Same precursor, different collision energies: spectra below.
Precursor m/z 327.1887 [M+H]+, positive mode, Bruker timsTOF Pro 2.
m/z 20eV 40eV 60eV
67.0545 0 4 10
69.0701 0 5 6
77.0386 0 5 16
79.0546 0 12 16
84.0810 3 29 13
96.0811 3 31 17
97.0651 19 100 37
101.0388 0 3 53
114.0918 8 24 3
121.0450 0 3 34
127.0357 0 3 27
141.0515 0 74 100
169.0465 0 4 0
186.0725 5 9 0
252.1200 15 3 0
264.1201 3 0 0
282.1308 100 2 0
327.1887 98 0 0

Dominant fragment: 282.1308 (C15H18F2NO2+) at low energy, 141.0515 (C8H7F2+) at high energy.
Question: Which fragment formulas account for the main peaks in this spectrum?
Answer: 282.1308 C15H18F2NO2+, 252.1200 C14H16F2NO+, 141.0515 C8H7F2+, 127.0357 C7H5F2+, 121.0450 C8H6F+, 114.0918 C6H12NO+, 101.0388 C8H5+, 97.0651 C6H9O+
Question: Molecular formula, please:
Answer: C17H24F2N2O2
Question: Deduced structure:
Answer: CN(C)C1(CNC(=O)CCc2cccc(F)c2F)CCOCC1
